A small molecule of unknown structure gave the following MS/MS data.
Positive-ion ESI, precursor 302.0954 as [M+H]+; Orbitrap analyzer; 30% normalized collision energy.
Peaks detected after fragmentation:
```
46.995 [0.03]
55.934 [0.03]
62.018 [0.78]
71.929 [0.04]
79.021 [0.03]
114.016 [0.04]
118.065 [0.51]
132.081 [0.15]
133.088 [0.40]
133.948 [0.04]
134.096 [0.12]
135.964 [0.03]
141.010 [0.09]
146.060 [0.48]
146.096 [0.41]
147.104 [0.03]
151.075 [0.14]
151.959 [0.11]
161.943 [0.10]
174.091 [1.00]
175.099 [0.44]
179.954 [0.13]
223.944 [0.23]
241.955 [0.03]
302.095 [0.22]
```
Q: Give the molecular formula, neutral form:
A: C17H16ClNO2
Q: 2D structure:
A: O=C(COc1ccccc1Cl)N1CCCc2ccccc21
